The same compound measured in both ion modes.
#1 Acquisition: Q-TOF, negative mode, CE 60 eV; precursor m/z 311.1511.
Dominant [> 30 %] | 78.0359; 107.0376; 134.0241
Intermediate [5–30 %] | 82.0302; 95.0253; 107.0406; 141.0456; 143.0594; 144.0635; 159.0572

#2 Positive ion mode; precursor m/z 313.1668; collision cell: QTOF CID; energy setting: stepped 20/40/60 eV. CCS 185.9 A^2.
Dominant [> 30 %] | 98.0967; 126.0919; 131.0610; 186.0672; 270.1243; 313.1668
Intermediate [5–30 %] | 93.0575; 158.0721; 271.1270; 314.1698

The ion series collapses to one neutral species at 312.1584 from 311.1511 as [M-H]-; 312.1595 from 313.1668 as [M+H]+.
Formula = C17H20N4O2
Fragments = from the [M+H]+ precursor, 270.1243 C15H16N3O2+, 186.0672 C10H8N3O+, 158.0721 C9H8N3+, 126.0919 C7H12NO+, 98.0967 C6H12N+
Smiles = CC1NCCCC1C(=O)Nc1ccc(Oc2cnccn2)cc1
